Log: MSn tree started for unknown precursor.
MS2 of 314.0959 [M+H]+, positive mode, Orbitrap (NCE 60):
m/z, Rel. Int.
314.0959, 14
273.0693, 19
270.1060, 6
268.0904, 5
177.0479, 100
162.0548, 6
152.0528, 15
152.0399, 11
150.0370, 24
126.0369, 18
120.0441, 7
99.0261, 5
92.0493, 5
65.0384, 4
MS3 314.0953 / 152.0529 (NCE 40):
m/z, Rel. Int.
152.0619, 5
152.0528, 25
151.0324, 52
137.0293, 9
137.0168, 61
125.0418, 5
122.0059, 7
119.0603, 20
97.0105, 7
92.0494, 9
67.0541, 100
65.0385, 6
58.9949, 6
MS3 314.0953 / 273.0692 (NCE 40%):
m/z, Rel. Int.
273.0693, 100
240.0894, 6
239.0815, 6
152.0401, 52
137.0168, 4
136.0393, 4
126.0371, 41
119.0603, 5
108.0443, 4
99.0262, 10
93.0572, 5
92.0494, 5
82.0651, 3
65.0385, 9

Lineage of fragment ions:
C16H16N3O2S+, minus C2H3N gives C14H13N2O2S+
What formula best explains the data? C16H15N3O2S
Can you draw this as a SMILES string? Cc1nc(Nc2ccc(C(=O)O)cc2)c2c(C)c(C)sc2n1
